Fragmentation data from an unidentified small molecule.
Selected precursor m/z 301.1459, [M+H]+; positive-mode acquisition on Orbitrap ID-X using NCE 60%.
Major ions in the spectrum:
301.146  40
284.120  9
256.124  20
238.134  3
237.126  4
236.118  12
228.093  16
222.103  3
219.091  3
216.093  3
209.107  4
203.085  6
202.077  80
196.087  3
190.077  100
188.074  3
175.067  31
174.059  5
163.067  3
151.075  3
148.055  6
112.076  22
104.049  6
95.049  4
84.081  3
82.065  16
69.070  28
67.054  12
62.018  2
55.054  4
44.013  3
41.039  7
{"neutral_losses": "CH3NO (formamide (or NH3 + CO)) to 256.124", "formula": "C16H17FN4O", "smiles": "N1CCC(C(=O)Nc2ncnc(-c3ccccc3)c2F)CC1", "name": "N-(5-Fluoro-6-phenylpyrimidin-4-yl)piperidine-4-carboxamide"}
